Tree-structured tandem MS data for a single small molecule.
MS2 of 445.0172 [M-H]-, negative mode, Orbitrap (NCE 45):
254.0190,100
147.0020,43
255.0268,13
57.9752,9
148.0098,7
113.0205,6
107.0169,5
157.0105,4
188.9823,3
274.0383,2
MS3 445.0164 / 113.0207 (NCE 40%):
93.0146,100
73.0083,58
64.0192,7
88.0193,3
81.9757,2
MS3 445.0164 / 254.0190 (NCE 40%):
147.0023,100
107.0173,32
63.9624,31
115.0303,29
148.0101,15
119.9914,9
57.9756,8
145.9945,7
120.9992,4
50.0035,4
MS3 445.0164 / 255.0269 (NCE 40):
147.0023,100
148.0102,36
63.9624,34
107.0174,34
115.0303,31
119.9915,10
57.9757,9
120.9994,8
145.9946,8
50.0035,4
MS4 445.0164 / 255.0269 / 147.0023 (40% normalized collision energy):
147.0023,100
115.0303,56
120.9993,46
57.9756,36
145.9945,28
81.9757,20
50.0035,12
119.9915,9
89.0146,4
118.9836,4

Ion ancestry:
C17H15F2N2O4S3-, minus C11H12N2O4S3 gives C6H3F2-
C17H15F2N2O4S3-, minus C7H5F2O2S gives C10H10N2O2S2-
C17H15F2N2O4S3-, minus C7H4F2O2S gives C10H11N2O2S2-, minus C3H8O2S gives C7H3N2S-
Formula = C17H16F2N2O4S3
Smiles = n1c(S(=O)(=O)CCC)sc2cc(NS(=O)(=O)Cc3cc(F)cc(F)c3)ccc12
Name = 1-(3,5-DIFLUOROPHENYL)-N-[2-(PROPANE-1-SULFONYL)-1,3-BENZOTHIAZOL-6-YL]METHANESULFONAMIDE
